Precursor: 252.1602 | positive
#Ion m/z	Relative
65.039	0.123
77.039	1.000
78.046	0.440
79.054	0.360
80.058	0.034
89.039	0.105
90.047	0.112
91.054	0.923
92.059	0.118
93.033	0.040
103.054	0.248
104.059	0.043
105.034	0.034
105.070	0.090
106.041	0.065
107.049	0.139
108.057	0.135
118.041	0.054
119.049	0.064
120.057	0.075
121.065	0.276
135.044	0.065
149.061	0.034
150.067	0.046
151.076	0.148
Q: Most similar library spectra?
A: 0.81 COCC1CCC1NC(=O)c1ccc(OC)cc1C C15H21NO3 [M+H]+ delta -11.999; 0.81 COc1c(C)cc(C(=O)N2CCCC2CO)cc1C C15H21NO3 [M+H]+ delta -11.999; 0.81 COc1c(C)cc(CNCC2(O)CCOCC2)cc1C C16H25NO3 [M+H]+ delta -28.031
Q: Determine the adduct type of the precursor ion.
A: [M+H]+
Q: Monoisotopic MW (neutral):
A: 251.1521
Q: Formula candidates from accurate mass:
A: C11H22FNO4 (-1.4 ppm), C14H21NO3 (+3.1 ppm), C12H23F2NS (+4.0 ppm), C12H18FN5 (-6.8 ppm), C7H18FN7O2 (+9.2 ppm); 8 CHNOPSFCl formulas within 10 ppm
Q: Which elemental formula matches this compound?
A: C14H21NO3
Q: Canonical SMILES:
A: COc1cc(CCC(=O)NC(C)C)cc(OC)c1
Q: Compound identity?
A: 3-(3,5-dimethoxyphenyl)-N-(propan-2-yl)propanamide
Q: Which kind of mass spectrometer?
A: Bruker timsTOF Pro 2
Q: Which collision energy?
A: 60 eV
Q: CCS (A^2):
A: 161.8
